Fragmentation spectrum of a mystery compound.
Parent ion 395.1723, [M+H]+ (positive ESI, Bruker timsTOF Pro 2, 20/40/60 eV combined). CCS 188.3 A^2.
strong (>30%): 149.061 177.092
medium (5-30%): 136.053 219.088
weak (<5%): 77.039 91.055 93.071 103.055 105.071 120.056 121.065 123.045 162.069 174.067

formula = C21H22N4O4
smiles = CCC(NC(=O)CCc1nc(-c2ccccn2)no1)c1ccc2c(c1)OCCO2
name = N-[1-(2,3-dihydro-1,4-benzodioxin-6-yl)propyl]-3-[3-(pyridin-2-yl)-1,2,4-oxadiazol-5-yl]propanamide
